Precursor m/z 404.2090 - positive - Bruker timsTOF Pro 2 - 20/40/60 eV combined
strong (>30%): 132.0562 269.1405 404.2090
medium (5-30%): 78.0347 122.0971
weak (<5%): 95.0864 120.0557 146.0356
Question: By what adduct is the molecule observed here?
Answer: [M+H]+
Question: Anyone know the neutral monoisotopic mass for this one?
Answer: 403.2008
Question: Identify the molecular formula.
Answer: C23H25N5O2
Question: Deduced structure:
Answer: O=C(CCN1CC2CCCC2(c2nc(-c3cccnc3)no2)C1)Nc1ccccc1
Question: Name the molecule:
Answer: 3-[(3aS,6aS)-3a-[3-(pyridin-3-yl)-1,2,4-oxadiazol-5-yl]-octahydrocyclopenta[c]pyrrol-2-yl]-N-phenylpropanamide
